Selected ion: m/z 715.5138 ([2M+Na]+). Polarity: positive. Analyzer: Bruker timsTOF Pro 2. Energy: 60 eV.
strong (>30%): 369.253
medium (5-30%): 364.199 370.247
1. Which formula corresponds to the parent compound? C21H34N2O2
2. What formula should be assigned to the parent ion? C42H68N4NaO4+
